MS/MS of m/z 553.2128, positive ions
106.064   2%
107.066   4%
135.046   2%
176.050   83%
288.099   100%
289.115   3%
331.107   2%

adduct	[2M+Na]+
formula	C14H16FNO3
fragments	176.050 C10H7FNO+
groups	carboxylic acid, amide, benzene ring, aryl fluoride
smiles	Cc1cc(C(=O)NC(C)(C(=O)O)C2CC2)ccc1F
name	2-cyclopropyl-2-[(4-fluoro-3-methylphenyl)formamido]propanoic acid
instrument	Bruker timsTOF Pro 2
collision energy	40 eV
ccs	237.0
